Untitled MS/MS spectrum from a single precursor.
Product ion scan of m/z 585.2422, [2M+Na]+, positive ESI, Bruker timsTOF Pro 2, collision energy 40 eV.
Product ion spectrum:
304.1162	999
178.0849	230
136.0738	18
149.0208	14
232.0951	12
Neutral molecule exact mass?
281.1263
Best-matching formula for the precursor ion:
C28H38N2NaO10+
Annotated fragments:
304.1162 C14H19NNaO5+; 178.0849 C8H13NNaO2+
Formula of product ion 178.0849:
C8H13NNaO2+
Formula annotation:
C14H19NO5
Anyone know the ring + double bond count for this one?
6
Which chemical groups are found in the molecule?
carboxylic acid, amide, furan
Proposed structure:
Cc1ccc(C(=O)N(CCC(=O)O)CC2CCCO2)o1
